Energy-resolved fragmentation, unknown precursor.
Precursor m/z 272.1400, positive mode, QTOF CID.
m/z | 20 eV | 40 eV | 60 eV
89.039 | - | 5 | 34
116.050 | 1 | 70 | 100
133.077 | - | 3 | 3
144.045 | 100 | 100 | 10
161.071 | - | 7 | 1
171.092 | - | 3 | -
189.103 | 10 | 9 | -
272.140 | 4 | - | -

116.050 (C8H6N+) becomes the base peak at high energy, while 144.045 (C9H6NO+) holds that role at low energy.
1. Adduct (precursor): [M+H]+
2. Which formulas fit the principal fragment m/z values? 144.045 C9H6NO+, 116.050 C8H6N+
3. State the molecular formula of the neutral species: C15H17N3O2
4. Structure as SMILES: CC1CN(C(=O)c2ccc3cc[nH]c3c2)CC1C(N)=O
